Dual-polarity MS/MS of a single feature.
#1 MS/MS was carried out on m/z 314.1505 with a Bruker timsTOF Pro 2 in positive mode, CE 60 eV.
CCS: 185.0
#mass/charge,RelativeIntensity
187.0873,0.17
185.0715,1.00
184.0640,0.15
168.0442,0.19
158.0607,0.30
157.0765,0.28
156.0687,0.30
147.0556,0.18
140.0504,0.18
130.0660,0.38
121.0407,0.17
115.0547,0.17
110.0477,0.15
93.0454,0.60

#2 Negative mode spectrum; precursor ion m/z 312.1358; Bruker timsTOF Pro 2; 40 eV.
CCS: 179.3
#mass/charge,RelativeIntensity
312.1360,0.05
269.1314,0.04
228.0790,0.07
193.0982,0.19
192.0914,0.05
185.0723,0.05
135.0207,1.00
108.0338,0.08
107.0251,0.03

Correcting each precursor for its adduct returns 313.1432 from 314.1505 as [M+H]+, 313.1431 from 312.1358 as [M-H]-.
Q: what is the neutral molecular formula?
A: C17H19N3O3
Q: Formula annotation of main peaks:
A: from the [M-H]- precursor, 228.0790 C12H10N3O2-; 193.0982 C10H13N2O2-; 185.0723 C11H9N2O-; 135.0207 C6H3N2O2-; 108.0338 C5H4N2O-
Q: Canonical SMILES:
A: c1cc(Oc2ccc(NC(=O)C(C)CC)cn2)cc(C(N)=O)c1
